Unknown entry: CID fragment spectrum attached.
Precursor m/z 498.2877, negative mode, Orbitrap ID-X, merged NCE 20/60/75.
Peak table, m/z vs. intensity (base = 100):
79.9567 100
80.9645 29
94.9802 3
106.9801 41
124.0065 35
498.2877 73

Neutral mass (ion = [M-H]-): 498.2877 + 1.0073 = 499.2950 Da.
Even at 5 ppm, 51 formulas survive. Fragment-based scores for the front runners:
C19H42FN7O5S -0.5 ppm, 100%
C22H41N7O4S +1.8 ppm, 100%
C26H45NO6S -3.6 ppm, 100%
Explained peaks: C26H45NO6S ties C22H41N7O4S. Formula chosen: C26H45NO6S (-3.6 ppm, RDBE 5).
The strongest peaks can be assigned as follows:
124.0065 C2H6NO3S-, loss of C24H38O3; taurine
106.9801 C2H3O3S-, loss of C24H41NO3
80.9645 HO3S-, loss of C26H43NO3
79.9567 O3S-, loss of C26H44NO3; SO3 radical anion
Cleavage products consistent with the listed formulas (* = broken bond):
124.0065 *NCCS(=O)(=O)O
106.9801 *CCS(=O)(=O)O
80.9645 *S(=O)(=O)O
79.9567 *S(=O)(=O)O
Candidate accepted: CC(CCC(=O)NCCS(=O)(=O)O)C1CCC2C3C(O)CC4CC(O)CCC4(C)C3CCC12C, C26H45NO6S.
NPClassifier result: Terpenoids / Steroids
